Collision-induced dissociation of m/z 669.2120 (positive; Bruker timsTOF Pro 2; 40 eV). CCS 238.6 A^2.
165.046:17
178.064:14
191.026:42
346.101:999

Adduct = [2M+Na]+
Neutral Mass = 323.1104
Formula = C15H18FN3O2S
Smiles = Cc1nc(CNC(=O)NCCOc2cccc(F)c2)sc1C
